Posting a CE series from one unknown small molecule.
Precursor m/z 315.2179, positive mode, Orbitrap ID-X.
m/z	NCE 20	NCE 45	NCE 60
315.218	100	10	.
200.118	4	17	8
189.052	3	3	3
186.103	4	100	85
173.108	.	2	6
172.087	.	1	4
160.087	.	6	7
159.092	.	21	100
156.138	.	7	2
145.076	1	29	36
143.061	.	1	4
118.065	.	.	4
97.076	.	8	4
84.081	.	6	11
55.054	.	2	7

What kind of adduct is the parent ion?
[M+H]+
Product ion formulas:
200.118 C12H14N3+, 186.103 C11H12N3+, 145.076 C9H9N2+, 84.081 C5H10N+
Which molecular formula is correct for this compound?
C18H26N4O
SMILES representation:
Cc1ccc2ncnc(N3CCN(CC(C)(C)O)CC3C)c2c1
Best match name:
2-methyl-1-[3-methyl-4-(6-methylquinazolin-4-yl)piperazin-1-yl]propan-2-ol
